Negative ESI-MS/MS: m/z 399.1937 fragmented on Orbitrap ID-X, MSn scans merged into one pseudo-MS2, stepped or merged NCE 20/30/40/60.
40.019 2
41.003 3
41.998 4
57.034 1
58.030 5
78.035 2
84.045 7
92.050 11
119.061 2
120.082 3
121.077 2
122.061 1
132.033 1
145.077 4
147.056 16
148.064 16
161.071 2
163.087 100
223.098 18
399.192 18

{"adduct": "[M-H]-", "neutral_mass": "400.2012", "formula": "C23H24N6O", "fragments": "223.098 C13H11N4-, 163.087 C9H11N2O-, 148.064 C8H8N2O-, 147.056 C8H7N2O-, 145.077 C9H9N2-, 92.050 C6H6N-, 84.045 C4H6NO-, 58.030 C2H4NO-", "diagnostic_ions": "41.998 = cyanate", "groups": "amide; benzene ring; pyridine; imidazole", "smiles": "Cc1ccc(-c2nc3cnccn3c2NCCC(=O)NC(C)c2ccccn2)cc1"}
